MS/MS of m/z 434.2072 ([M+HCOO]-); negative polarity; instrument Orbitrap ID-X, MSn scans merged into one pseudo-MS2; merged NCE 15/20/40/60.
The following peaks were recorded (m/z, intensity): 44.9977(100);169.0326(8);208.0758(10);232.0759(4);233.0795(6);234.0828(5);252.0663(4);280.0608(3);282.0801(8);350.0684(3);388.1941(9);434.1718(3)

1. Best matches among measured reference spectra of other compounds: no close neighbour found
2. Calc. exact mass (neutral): 389.2103
3. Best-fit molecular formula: C24H27N3O2
4. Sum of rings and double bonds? 13
5. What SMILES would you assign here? O=C(C1CC1)N1CCN(C(=O)C(c2ccccc2)N2CCc3ccccc32)CC1
